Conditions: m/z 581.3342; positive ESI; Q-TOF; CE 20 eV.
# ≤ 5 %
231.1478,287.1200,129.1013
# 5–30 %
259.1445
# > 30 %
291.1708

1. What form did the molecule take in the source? [2M+H]+
2. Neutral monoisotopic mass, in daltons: 290.1630
3. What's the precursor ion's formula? C32H45N4O6+
4. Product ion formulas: 291.1708 C16H23N2O3+, 259.1445 C15H19N2O2+, 231.1478 C14H19N2O+
5. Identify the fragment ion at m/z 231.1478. C14H19N2O+
6. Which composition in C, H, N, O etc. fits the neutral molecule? C16H22N2O3
7. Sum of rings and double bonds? 7
8. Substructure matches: amide; lactam; methoxy; benzene ring
9. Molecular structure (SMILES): COCc1cccc(CC(=O)N2CCCNC(=O)C2C)c1
10. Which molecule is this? 4-{2-[3-(methoxymethyl)phenyl]acetyl}-3-methyl-1,4-diazepan-2-one
